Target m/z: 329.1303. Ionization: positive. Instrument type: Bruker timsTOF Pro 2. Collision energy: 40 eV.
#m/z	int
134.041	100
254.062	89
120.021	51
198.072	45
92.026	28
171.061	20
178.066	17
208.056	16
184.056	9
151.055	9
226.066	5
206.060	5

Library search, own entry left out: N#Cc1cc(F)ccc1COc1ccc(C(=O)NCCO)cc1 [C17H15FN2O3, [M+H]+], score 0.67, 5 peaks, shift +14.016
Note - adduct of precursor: [M+H]+
Give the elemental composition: C18H17FN2O3
Loss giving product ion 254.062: C3H9NO
2D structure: CC(O)CNC(=O)c1cccc(OCc2ccc(C#N)c(F)c2)c1
